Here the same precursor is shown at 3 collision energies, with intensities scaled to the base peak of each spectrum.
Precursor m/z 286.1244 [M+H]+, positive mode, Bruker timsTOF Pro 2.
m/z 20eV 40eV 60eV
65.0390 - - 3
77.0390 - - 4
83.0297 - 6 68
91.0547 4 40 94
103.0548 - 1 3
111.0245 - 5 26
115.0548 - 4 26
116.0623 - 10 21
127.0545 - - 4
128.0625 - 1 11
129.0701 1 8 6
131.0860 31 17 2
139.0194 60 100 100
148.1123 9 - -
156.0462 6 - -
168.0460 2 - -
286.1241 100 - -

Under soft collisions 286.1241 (C17H17FNO2+) leads; under hard collisions 139.0194 (C7H4FO2+) leads.
What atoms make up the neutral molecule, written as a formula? C17H16FNO2. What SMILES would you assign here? O=C(c1ccc(O)cc1F)N1CC(Cc2ccccc2)C1.
